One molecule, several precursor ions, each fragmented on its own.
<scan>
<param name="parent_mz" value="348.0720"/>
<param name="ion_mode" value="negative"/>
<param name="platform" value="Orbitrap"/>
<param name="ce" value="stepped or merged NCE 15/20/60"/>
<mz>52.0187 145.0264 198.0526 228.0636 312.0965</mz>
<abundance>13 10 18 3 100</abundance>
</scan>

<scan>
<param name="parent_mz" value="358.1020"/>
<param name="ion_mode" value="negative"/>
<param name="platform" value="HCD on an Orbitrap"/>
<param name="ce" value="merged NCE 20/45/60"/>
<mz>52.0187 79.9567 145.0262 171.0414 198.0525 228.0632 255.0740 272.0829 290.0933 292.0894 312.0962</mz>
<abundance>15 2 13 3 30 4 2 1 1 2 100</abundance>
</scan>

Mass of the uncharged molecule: 313.1026 from 348.0720 as [M+Cl]-; 313.1038 from 358.1020 as [M+HCOO]-.
{"formula": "C14H14F3N3O2", "fragments": "from the [M+HCOO]- precursor, 312.0962 C14H13F3N3O2-", "smiles": "Cn1c(NCc2cccc(C(F)(F)F)c2)cc(=O)n(C)c1=O"}
